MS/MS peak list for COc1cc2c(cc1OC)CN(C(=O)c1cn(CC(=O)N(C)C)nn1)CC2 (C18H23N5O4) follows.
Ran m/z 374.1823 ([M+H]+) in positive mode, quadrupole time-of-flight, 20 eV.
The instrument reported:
Intense, >30%: 153.0667 192.1031 [C11H14NO2+] 194.1185 [C11H16NO2+]
Moderate, 5-30%: 86.0605 [C4H8NO+] 155.0825 220.0973 [C12H14NO3+] 346.1758 374.1826 [C18H24N5O4+]
Faint, <5%: 125.0721 216.1032 245.1283 318.1807 372.1652
